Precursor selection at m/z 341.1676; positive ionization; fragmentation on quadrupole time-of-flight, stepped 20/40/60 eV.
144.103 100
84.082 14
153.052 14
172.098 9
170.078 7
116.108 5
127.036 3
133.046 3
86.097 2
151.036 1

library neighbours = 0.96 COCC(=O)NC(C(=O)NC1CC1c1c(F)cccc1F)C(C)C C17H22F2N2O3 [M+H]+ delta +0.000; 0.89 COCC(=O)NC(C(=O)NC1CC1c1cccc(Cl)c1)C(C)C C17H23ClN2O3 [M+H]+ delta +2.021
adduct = [M+H]+
formula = C17H22F2N2O3
groups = amide, methoxy, benzene ring, aryl fluoride
smiles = COCC(=O)NC(C(=O)NC1CC1c1ccc(F)cc1F)C(C)C
